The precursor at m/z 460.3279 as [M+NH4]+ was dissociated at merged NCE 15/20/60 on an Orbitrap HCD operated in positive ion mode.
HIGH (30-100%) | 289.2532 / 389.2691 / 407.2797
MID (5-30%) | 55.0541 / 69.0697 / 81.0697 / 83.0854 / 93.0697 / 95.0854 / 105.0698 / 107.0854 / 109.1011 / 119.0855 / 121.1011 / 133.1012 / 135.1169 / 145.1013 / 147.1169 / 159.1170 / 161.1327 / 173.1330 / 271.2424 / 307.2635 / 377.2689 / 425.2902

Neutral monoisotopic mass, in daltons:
442.2931
What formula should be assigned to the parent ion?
C24H46NO7+
Fragment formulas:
407.2797 C24H39O5+; 389.2691 C24H37O4+; 289.2532 C20H33O+
What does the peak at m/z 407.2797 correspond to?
C24H39O5+
Which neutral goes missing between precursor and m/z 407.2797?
H7NO2
Formula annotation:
C24H42O7
Rings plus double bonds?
4
Class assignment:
Diterpenoids
Functional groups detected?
carboxylic acid, ester, alcohol
Can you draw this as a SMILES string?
CC(CCOC(=O)CCC(=O)O)CCC1(C)C(C)CCC2(C)C1CC(O)C(O)C2(C)O
